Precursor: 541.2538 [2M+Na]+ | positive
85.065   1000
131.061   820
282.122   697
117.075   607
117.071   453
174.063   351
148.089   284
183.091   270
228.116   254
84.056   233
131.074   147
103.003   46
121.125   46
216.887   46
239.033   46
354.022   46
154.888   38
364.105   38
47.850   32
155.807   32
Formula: C14H17N3O2
Smiles: n1c(-c2ncccc2CC)noc1C(OC)C1CC1
Instrument: Bruker timsTOF Pro 2
Collision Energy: 60 eV
Ccs: 226.6
